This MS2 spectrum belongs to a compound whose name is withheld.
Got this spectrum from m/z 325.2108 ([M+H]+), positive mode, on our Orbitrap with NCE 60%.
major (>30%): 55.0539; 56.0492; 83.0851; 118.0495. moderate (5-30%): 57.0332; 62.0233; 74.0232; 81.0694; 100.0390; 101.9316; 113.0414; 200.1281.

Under [M+H]+, neutral M equals 325.2108 - 1.0073 = 324.2035 Da.
The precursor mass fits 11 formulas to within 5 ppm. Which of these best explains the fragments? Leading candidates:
C10H25FN8O3 +0.5 ppm, 94%
C11H29N6O3P -1.1 ppm, 94%
C15H27F3N2O2 +3.3 ppm, 84%
C13H24N8O2 +4.0 ppm, 84%
C17H28N2O4 -4.3 ppm, 94%
Result: C17H28N2O4 (-4.3 ppm, RDBE 5). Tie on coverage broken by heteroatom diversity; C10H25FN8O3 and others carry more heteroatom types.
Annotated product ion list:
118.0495 C4H8NO3+, loss of C13H21NO
100.0390 C4H6NO2+, loss of C13H23NO2
83.0851 C6H11+, loss of C11H18N2O4
81.0694 C6H9+, loss of C11H20N2O4
74.0232 C2H4NO2+, loss of C15H25NO2
62.0233 CH4NO2+, loss of C16H25NO2
57.0332 C3H5O+, loss of C14H24N2O3
56.0492 C3H6N+, loss of C14H23NO4
55.0539 C4H7+, loss of C13H22N2O4
Fragment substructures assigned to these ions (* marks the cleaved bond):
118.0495 *OCC1CN(*)C(=O)O1
100.0390 *CC1CN(*)C(=O)O1
74.0232 *COC(=O)N*
62.0233 *NC(=O)O*
Answer: C17H28N2O4, O=C(NC1CCCCC1)OCC1CN(C2CCCCC2)C(=O)O1
